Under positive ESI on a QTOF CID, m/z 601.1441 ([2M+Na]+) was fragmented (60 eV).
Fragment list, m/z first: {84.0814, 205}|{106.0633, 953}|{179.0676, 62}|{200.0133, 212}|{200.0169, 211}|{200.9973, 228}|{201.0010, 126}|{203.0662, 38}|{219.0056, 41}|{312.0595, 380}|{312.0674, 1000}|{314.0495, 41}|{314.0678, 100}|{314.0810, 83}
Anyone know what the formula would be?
C15H15NO3S
Structure, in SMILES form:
O=C(NC1(C(=O)O)CCCC1)c1ccc2sccc2c1
